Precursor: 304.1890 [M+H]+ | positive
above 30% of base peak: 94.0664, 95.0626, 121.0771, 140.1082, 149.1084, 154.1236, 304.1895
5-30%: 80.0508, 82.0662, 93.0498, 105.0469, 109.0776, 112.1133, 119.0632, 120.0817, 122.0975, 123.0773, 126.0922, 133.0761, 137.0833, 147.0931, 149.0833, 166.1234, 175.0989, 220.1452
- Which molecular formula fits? C14H21N7O
- Give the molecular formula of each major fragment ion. 166.1234 C10H16NO+, 154.1236 C9H16NO+, 149.1084 C9H13N2+, 140.1082 C8H14NO+, 122.0975 C8H12N+, 121.0771 C7H9N2+, 95.0626 C5H7N2+, 94.0664 C6H8N+
- Anyone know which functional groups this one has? tertiary amine; piperidine; morpholine
- Best-matching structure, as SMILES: CC1CN(C2CCN(c3ccc4nnnn4n3)CC2)CCO1
- MS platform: Bruker timsTOF Pro 2
- Energy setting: 20/40/60 eV combined
- CCS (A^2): 165.9
